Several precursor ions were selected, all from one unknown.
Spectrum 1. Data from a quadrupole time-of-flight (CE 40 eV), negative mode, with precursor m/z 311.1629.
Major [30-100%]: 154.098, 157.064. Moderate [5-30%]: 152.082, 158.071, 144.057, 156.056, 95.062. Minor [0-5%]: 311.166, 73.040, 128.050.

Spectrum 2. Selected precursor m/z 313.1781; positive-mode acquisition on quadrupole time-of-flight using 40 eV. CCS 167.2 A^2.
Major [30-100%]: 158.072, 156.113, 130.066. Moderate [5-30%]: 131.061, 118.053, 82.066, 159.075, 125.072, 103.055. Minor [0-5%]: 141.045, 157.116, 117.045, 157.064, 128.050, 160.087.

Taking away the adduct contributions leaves 312.1702 from 311.1629 as [M-H]-, 312.1708 from 313.1781 as [M+H]+.
Q: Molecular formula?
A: C16H20N6O
Q: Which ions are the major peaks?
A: from the [M-H]- precursor, 158.071 C9H8N3-, 156.056 C9H6N3-, 154.098 C7H12N3O-, 152.082 C7H10N3O-, 144.057 C8H6N3-
Q: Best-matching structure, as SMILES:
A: CN1C(=O)NC2CN(Cc3c[nH]nc3-c3cccnc3)CCC21
